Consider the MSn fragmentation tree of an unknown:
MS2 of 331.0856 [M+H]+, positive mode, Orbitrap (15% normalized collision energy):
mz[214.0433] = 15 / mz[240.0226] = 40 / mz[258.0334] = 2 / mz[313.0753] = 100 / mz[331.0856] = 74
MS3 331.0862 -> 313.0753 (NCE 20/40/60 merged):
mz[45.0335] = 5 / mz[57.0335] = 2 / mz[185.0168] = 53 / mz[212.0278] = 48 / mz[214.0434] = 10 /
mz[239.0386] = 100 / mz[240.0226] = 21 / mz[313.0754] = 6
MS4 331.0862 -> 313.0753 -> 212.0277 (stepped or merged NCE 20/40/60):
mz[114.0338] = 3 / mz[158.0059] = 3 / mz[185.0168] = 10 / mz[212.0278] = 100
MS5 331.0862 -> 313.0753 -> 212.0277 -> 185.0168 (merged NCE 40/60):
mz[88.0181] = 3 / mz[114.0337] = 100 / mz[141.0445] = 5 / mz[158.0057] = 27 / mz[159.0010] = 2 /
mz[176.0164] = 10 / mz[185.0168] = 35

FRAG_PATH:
C15H15N4O3S+ -(H2O)-> C15H13N4O2S+ -(C4H7NO2)-> C11H6N3S+ -(CHN)-> C10H5N2S+
Predicted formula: C15H14N4O3S. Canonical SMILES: c1(-c2nc3ccccc3s2)nccnc1C(=O)NC(CO)CO.
